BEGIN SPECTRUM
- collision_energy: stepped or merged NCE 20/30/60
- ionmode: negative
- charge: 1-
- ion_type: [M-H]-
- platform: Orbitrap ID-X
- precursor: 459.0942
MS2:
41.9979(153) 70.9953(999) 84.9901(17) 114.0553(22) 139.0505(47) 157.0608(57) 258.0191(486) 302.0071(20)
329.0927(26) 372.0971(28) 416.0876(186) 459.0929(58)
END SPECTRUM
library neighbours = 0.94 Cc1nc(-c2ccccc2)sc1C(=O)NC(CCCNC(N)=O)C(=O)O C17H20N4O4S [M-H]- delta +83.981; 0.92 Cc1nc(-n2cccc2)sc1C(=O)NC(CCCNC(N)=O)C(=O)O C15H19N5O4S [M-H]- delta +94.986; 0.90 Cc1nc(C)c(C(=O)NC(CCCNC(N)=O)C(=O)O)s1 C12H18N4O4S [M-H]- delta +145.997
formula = C18H19F3N4O5S
fragments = 416.0876 C17H17F3N3O4S-, 139.0505 C6H7N2O2-, 41.9979 CNO-
neutral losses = CHNO (isocyanic acid) to 416.0876
groups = carboxylic acid, amide, urea, benzene ring, thiazole, trifluoromethyl
smiles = Cc1nc(-c2ccc(OC(F)(F)F)cc2)sc1C(=O)NC(CCCNC(N)=O)C(=O)O
